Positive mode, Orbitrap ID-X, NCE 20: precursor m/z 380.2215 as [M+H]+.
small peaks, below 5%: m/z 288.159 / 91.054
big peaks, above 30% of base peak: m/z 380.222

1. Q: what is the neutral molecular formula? C24H29NO3
2. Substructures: ketone; methoxy; tertiary amine; benzene ring; piperidine
3. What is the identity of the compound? donepezil
4. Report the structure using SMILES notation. COc1cc2c(cc1OC)C(=O)C(CC1CCN(Cc3ccccc3)CC1)C2
